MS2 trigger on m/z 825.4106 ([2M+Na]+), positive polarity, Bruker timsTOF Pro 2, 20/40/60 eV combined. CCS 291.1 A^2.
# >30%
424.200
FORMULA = C25H27N3O2
